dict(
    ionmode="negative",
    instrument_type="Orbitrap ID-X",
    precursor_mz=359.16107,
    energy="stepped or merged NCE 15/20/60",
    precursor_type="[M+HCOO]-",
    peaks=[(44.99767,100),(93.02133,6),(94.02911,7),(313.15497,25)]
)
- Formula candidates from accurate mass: C18H22N2O3 (-0.6 ppm), C10H24ClFN6O2 (-1.5 ppm), C13H23ClN6O (+2.2 ppm), C12H23N6O2P (+2.7 ppm); 17 CHNOPSFCl formulas within 5 ppm
- Composition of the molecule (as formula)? C18H22N2O3
- Losses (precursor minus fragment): CH2O2 (formic acid from the adduct) to 313.15497
- Can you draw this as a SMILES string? COCCOc1cc(C(=O)NCCCc2ccccc2)ccn1
- So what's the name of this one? 2-(2-methoxyethoxy)-N-(3-phenylpropyl)isonicotinamide
